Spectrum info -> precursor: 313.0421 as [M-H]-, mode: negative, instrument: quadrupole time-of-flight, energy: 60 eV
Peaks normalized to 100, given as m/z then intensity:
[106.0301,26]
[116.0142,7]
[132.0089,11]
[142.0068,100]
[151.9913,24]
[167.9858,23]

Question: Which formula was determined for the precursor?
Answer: C13H14ClN2O3S-
Question: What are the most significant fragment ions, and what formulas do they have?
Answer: 167.9858 C7H3ClNO2-, 151.9913 C7H3ClNO-, 142.0068 C6H5ClNO-, 132.0089 C7H2NO2-, 106.0301 C6H4NO-
Question: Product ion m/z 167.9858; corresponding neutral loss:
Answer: C6H11NOS
Question: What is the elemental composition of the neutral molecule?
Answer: C13H15ClN2O3S
Question: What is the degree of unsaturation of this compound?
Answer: 7
Question: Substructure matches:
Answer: amide; phenol; thioether; benzene ring; aryl chloride
Question: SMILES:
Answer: CCC(=O)N1CSCC1C(=O)Nc1cc(Cl)ccc1O
